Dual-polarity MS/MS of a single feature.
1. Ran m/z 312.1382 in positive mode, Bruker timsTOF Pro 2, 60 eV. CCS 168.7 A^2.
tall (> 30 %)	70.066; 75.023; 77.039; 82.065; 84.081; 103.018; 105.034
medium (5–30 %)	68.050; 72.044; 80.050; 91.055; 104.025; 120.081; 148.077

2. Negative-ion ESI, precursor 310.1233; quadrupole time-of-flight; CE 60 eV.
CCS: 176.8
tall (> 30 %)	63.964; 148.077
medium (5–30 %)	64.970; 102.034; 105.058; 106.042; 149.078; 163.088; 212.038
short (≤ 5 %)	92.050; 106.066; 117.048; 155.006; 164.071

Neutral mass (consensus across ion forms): 311.1309 from 312.1382 as [M+H]+; 311.1306 from 310.1233 as [M-H]-
Formula: C14H21N3O3S
Fragments: from the [M+H]+ precursor, 105.034 C7H5O+, 103.018 C7H3O+, 84.081 C5H10N+, 75.023 C6H3+, 70.066 C4H8N+
Smiles: CN(C)C(=O)c1cccc(S(=O)(=O)NCC2CCCN2)c1
